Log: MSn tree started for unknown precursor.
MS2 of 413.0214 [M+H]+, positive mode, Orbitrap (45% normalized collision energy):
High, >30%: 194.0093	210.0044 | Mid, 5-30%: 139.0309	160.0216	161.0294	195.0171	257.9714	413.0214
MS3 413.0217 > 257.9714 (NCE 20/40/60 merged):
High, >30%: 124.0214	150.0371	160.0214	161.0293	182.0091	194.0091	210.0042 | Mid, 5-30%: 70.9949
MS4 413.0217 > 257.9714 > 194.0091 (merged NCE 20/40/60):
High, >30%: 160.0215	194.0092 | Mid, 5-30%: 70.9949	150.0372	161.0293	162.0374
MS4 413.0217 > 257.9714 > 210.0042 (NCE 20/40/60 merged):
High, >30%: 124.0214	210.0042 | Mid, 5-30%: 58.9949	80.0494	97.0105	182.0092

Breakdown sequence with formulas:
C17H18ClN2O2S3+ -(C8H10ClN)-> C9H8NO2S3+ -(O2S)-> C9H8NS2+
C17H18ClN2O2S3+ -(C8H10ClN)-> C9H8NO2S3+ -(OS)-> C9H8NOS2+
1. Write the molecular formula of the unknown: C17H17ClN2O2S3
2. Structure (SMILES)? Cc1csc(-c2cc(S(=O)(=O)NCCc3ccc(Cl)cc3)c(C)s2)n1
